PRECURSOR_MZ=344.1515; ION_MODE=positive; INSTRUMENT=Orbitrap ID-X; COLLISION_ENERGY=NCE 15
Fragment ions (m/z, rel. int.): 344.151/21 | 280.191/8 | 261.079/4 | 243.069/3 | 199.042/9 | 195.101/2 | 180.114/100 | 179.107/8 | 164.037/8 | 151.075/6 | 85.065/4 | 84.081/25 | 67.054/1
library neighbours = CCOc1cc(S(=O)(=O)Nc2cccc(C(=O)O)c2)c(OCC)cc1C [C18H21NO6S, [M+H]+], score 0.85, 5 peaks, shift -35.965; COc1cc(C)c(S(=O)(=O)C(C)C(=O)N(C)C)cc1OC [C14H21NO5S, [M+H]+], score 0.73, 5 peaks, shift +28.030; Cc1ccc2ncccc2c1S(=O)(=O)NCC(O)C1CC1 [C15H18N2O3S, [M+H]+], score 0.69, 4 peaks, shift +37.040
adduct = [M+H]+
formula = C16H25NO5S
smiles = CCOc1cc(S(=O)(=O)NCC2CCCO2)c(OCC)cc1C
